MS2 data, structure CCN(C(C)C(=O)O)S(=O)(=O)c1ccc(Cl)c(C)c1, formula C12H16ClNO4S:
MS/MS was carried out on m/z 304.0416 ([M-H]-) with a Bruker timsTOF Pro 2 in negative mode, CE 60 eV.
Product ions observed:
**major [>30%]** 125.017 [C7H6Cl-]
**moderate [5-30%]** 63.962 [O2S-], 64.969 [HO2S-], 108.013 [C2H6NO2S-], 140.028, 141.012, 188.976, 188.980 [C7H6ClO2S-]
**minor [<5%]** 130.066, 140.024, 166.040, 166.043, 168.060, 188.987, 188.992, 203.988 [C7H7ClNO2S-]
